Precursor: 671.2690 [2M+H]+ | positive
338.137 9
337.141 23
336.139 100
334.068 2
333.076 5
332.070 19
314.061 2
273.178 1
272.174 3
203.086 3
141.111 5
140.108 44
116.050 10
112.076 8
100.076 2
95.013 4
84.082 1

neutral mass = 335.1304
formula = C16H21N3O3S
smiles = C(CCNS(=O)(=O)Cc1cccc(C#N)c1)N1CCCCC1=O
instrument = Bruker timsTOF Pro 2
collision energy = 20/40/60 eV combined
ccs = 236.8
